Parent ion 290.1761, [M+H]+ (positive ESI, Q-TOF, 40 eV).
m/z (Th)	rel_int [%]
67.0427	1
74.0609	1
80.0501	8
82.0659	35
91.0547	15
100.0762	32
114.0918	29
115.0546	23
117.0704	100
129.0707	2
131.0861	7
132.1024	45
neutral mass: 289.1678
precursor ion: C17H24NO3+
fragments: 132.1024 C6H14NO2+, 117.0704 C9H9+, 82.0659 C5H8N+
diagnostic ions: 91.0547 = benzyl/tropylium
formula: C17H23NO3
rdbe: 7
groups: amide; alcohol; methoxy; benzene ring; pyrrolidine
smiles: COC1CC(CO)N(C(=O)CCC=Cc2ccccc2)C1
